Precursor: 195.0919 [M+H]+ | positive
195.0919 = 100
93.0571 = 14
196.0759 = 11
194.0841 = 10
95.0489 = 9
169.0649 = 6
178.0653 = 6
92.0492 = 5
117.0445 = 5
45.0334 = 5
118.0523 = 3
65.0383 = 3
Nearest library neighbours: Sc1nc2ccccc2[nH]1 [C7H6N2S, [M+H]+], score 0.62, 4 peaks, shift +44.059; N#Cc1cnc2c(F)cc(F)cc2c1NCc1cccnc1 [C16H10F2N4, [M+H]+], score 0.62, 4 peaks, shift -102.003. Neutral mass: 194.0844. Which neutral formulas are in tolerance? C13H10N2 (+1.2 ppm), C5H14N4O2S (+4.5 ppm), C10H11FN2O (-4.7 ppm). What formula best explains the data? C13H10N2. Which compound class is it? Quinolines and derivatives / Benzoquinolines. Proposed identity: aminacrine. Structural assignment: Nc1c2ccccc2nc2ccccc12. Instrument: Orbitrap ID-X. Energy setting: 60% (normalized).
